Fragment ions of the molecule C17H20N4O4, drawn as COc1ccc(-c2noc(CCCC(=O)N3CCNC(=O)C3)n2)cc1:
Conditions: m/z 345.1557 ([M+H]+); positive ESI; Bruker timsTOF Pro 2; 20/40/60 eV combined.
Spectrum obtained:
- 169.098(100)
- 197.093(97)
- 99.056(27)
- 112.076(9)
- 141.103(6)
- 101.072(4)
- 149.072(3)
- 140.071(2)
